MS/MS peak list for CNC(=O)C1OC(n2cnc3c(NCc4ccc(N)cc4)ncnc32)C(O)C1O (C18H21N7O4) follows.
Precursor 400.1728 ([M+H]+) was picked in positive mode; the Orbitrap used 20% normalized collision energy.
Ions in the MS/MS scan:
  m/z (Th)      Abund        ion
================================
   106.065       1.00     C7H8N+
   136.062       0.10    C5H6N5+
   148.062       0.06    C6H6N5+
   241.120       0.23  C12H13N6+
   264.073       0.11 C10H10N5O4+
   295.116       0.34 C11H15N6O4+
   400.173       0.16 C18H22N7O4+
